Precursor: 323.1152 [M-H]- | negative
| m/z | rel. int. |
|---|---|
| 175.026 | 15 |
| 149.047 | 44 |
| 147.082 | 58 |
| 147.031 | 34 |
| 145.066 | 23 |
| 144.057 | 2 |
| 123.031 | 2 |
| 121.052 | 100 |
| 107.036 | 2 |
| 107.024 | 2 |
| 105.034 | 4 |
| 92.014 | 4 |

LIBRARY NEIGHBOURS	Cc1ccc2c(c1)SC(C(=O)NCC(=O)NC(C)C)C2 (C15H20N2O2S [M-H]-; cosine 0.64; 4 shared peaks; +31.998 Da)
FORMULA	C17H16N4O3
SMILES	Cc1cc2c(cc1C)OC(C(=O)Nc1nnc(-c3ccoc3)[nH]1)C2
INSTRUMENT	Bruker timsTOF Pro 2
COLLISION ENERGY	60 eV
CCS	185.9
